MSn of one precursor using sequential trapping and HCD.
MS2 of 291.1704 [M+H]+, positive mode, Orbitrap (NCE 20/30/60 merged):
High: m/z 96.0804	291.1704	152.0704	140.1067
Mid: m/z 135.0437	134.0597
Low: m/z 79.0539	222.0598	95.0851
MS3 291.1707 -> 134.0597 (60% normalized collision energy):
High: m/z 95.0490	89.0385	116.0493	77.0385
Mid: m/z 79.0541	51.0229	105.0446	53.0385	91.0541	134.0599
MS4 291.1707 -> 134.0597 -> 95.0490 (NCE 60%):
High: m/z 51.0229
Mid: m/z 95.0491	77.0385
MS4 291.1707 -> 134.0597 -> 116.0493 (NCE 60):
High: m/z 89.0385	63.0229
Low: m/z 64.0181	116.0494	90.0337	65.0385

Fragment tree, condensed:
C16H23N2O3+ -(C8H15NO2)-> C8H8NO+ -(C2HN)-> C6H7O+
C16H23N2O3+ -(C8H15NO2)-> C8H8NO+ -(H2O)-> C8H6N+
Question: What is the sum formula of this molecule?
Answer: C16H22N2O3
Question: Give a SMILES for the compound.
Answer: O=C(CCC1CCCNC1)NCc1ccccc1C(=O)O
